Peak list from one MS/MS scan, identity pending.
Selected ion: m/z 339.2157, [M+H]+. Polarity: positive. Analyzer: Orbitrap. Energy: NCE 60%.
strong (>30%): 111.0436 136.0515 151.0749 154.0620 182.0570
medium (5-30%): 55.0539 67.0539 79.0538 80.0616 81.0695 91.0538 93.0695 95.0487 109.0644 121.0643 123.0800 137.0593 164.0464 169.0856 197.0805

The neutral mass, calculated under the [M+H]+ assumption, is 339.2157 - 1.0073 = 338.2084 Da.
Formula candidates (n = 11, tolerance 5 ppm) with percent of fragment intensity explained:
C20H31FOS +1.4 ppm, 39%
C12H27FN6O4 +1.9 ppm, 51%
C17H32F2O2S -2.0 ppm, 51%
C19H30O5 -2.7 ppm, 100%
Assigned: C19H30O5; ppm error -2.7; rings + double bonds 5.
Given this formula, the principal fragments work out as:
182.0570 C9H10O4+, loss of C10H21O
154.0620 C8H10O3+, loss of C11H21O2
151.0749 C9H11O2+, loss of C10H20O3
136.0515 C8H8O2+, loss of C11H23O3
123.0800 C8H11O+, loss of C11H20O4
111.0436 C6H7O2+, loss of C13H24O3
91.0538 C7H7+, loss of C12H24O5
Hit: idebenone, C19H30O5, COC1=C(OC)C(=O)C(CCCCCCCCCCO)=C(C)C1=O
